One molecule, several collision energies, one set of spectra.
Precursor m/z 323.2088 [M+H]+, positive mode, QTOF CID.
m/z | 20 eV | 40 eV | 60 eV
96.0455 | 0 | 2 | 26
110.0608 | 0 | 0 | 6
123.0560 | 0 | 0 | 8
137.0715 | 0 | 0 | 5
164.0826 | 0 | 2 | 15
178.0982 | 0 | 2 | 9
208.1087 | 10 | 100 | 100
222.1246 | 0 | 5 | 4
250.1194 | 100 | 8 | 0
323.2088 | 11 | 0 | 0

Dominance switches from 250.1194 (C12H16N3O3+) to 208.1087 (C10H14N3O2+) across the collision energy range.
Fragments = 250.1194 C12H16N3O3+, 208.1087 C10H14N3O2+, 164.0826 C8H10N3O+, 96.0455 C5H6NO+
Formula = C16H26N4O3
Smiles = Cc1nc(N2CCOCC2)[nH]c(=O)c1CCC(=O)NCC(C)C
